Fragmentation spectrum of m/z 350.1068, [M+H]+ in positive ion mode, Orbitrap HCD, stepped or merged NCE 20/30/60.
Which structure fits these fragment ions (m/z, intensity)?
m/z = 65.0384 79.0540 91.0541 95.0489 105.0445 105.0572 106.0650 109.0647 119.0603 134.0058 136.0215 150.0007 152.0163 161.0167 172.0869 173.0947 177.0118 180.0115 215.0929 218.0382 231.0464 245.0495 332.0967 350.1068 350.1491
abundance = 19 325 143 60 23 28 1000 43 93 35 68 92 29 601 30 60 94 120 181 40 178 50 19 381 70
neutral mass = 349.0997
precursor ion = C18H16N5OS+
fragments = 245.0495 C11H9N4OS+, 215.0929 C11H11N4O+, 136.0215 C7H6NS+, 134.0058 C7H4NS+, 106.0650 C7H8N+, 91.0541 C7H7+, 79.0540 C6H7+
formula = C18H15N5OS
rdbe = 14
groups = ketone, aniline nitrogen, benzene ring, thiazole
smiles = C(C)(=O)c1nnc(-c2nc3ccccc3s2)n1Nc1ccc(C)cc1
